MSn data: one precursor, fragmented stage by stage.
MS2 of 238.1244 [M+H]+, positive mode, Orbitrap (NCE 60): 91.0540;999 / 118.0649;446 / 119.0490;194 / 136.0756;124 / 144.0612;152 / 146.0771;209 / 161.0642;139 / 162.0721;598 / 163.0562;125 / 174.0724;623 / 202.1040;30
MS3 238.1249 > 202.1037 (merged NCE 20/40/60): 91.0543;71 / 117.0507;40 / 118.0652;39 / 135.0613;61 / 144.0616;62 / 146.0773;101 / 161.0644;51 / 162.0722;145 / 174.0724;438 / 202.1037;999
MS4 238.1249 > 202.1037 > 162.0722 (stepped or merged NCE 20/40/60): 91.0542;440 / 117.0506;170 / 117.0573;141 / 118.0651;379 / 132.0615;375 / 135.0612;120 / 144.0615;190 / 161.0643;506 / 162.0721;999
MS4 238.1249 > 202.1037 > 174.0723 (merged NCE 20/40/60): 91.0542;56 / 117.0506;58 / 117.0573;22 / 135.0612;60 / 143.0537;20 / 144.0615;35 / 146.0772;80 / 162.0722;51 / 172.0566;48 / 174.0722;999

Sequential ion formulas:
C11H17BNO4+ -(H4O2)-> C11H13BNO2+ -(C3H4)-> C8H9BNO2+
C11H17BNO4+ -(H4O2)-> C11H13BNO2+ -(C2H4)-> C9H9BNO2+
Q: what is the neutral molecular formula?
C11H16BNO4
Is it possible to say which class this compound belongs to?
Benzenoids > Phenol ethers
Library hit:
Epetraborole
Top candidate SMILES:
NCC1OB(O)c2c(OCCCO)cccc21
